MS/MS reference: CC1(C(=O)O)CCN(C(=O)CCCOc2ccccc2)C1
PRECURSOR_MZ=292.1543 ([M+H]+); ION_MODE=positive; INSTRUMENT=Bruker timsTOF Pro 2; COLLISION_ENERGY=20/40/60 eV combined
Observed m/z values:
Mass	84.0815	112.0763	128.0715	130.0873	198.1135	292.1555
relative abundance	13	3	7	7	100	12
Ion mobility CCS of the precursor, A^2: 170.5
